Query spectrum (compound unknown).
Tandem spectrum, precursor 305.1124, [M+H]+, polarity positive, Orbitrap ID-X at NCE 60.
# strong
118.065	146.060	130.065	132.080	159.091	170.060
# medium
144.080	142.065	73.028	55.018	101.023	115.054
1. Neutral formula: C15H16N2O5
2. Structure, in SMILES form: O=C(O)CCC(=O)NC(Cc1c[nH]c2ccccc12)C(=O)O
3. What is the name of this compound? N-(3-carboxypropanoyl)tryptophan
4. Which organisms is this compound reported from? Glycine max
